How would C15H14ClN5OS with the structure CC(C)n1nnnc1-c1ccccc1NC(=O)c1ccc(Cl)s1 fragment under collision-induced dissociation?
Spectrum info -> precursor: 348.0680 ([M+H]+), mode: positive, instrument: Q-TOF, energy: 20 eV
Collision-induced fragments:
144.952 (100), 263.005 (5), 306.022 (7), 348.069 (11)
CCS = 179.2
